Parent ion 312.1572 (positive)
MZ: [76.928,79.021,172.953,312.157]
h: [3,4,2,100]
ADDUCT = [M+Na]+
NEUTRAL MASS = 289.1678
FORMULA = C17H23NO3
PRECURSOR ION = C17H23NNaO3+
INSTRUMENT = Orbitrap ID-X
COLLISION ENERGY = stepped or merged NCE 20/30/60
